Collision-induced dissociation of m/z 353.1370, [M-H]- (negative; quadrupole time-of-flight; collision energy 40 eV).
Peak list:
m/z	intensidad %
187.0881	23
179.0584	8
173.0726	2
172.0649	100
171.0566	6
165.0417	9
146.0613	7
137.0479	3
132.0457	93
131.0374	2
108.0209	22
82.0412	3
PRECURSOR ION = C17H17N6O3-
FRAGMENTS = 187.0881 C11H11N2O-; 171.0566 C10H7N2O-; 165.0417 C6H5N4O2-; 108.0209 C4H2N3O-; 82.0412 C3H4N3-
FORMULA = C17H18N6O3
SMILES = COc1ccc(C)cc1-n1ccc(C(=O)NCC(=O)Nc2cn[nH]c2)n1
